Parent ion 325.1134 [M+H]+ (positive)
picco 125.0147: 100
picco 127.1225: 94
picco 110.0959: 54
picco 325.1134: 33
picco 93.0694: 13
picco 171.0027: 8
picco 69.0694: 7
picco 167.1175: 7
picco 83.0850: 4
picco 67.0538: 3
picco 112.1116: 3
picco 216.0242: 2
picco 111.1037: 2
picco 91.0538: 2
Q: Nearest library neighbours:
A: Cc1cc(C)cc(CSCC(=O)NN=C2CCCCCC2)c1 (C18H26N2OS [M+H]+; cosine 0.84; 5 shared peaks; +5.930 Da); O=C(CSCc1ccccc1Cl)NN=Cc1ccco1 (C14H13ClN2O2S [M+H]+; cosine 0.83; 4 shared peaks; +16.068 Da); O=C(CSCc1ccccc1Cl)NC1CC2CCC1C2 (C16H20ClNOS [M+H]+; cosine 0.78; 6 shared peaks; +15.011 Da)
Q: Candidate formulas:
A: C22H13FN2 (-0.5 ppm), C16H21ClN2OS (-0.6 ppm), C15H23Cl2FO2 (+0.6 ppm), C13H19ClF2N2O3 (+2.8 ppm), C12H19F2N2O4P (+3.3 ppm); 28 CHNOPSFCl formulas within 5 ppm
Q: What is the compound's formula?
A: C16H21ClN2OS
Q: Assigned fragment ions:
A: 171.0027 C8H8ClS+, 167.1175 C9H15N2O+, 127.1225 C7H15N2+, 125.0147 C7H6Cl+, 110.0959 C7H12N+, 93.0694 C7H9+, 83.0850 C6H11+, 69.0694 C5H9+
Q: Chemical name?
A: (2-Chloro-benzylsulfanyl)-acetic acid cycloheptylidene-hydrazide
Q: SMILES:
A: O=C(CSCc1ccccc1Cl)NN=C1CCCCCC1
Q: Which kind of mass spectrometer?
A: Orbitrap ID-X
Q: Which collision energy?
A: NCE 30
